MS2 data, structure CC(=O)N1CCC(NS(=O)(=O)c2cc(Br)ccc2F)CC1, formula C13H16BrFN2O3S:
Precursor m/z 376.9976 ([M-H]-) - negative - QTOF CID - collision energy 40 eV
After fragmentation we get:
mass = 78.919 167.946 168.965 172.942 221.992 231.908 251.914 271.024 285.954 286.953 334.987 376.996
int = 999 172 197 112 262 38 27 76 204 23 202 200
